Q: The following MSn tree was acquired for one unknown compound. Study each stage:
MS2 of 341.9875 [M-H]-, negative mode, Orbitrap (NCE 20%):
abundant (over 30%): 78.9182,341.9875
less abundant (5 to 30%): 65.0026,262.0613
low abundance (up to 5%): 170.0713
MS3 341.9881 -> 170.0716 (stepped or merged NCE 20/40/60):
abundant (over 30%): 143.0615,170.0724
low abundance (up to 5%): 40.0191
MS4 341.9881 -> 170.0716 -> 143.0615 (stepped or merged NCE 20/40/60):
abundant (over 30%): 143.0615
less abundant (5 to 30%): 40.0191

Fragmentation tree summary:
C15H9BrN3O2- -(C5HBrO2)-> C10H8N3- -(CHN)-> C9H7N2-
1. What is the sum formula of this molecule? C15H10BrN3O2
2. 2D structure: O=C(Nc1cnc(-c2ccccc2)nc1)c1ccc(Br)o1
